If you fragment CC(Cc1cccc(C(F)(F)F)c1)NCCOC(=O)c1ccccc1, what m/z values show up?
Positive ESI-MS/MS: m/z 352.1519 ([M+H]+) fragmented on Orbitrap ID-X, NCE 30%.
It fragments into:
- +++ [>30%]: 105.0333,149.0594,230.1147
- ++ [5-30%]: 44.0494,159.0414,187.0727
